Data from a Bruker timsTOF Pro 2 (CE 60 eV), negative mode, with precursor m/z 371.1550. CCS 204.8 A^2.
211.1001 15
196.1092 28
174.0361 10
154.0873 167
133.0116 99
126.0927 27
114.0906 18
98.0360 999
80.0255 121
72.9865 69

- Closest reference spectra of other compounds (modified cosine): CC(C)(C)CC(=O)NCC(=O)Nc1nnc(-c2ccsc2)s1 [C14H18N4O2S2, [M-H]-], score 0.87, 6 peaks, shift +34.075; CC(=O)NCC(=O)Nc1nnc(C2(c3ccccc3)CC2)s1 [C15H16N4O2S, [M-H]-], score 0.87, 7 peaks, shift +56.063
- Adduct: [M-H]-
- Neutral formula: C19H24N4O2S
- Main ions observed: 154.0873 C8H12NO2-
- What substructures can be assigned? amide, benzene ring
- Name: 4-methyl-N-({[5-(1-phenylcyclopropyl)-1,3,4-thiadiazol-2-yl]carbamoyl}methyl)pentanamide
- Compound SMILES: CC(C)CCC(=O)NCC(=O)Nc1nnc(C2(c3ccccc3)CC2)s1
